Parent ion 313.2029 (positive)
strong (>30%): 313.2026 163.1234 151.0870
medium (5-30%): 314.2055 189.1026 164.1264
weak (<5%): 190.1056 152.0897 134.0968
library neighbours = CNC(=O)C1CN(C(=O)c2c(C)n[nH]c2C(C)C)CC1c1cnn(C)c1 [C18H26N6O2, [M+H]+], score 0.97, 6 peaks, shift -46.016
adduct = [M+H]+
formula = C18H24N4O
fragments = 189.1026 C11H13N2O+, 163.1234 C10H15N2+, 151.0870 C8H11N2O+
smiles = CC(C)(C)c1n[nH]cc1C(=O)N1CCCC(c2ccccn2)C1
instrument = Bruker timsTOF Pro 2
collision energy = 20 eV
ccs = 173.6
